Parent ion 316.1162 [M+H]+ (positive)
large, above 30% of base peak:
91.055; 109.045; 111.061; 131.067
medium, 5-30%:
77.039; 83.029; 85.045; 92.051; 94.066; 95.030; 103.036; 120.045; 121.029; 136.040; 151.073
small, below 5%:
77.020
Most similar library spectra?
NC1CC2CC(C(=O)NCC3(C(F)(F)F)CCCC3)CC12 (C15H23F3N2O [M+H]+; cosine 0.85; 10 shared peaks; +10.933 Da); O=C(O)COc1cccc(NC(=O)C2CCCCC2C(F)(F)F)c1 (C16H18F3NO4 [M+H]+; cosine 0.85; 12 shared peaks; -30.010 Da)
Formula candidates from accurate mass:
C15H16F3NO3 (+2.2 ppm), C11H18N5O4P (-2.3 ppm), C12H18ClN5O3 (-2.8 ppm), C9H18FN3O8 (+3.6 ppm); 50 CHNOPSFCl formulas within 10 ppm
MolecularFormula:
C15H16F3NO3
Give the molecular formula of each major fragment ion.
131.067 C7H9F2+; 111.061 C7H8F+; 109.045 C7H6F+; 94.066 C6H8N+; 91.055 C7H7+
Molecular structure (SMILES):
O=C(O)c1cccc(NC(=O)C2CCCC(C(F)(F)F)C2)c1
Which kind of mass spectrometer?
Bruker timsTOF Pro 2
Which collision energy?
60 eV
Collision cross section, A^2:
173.9
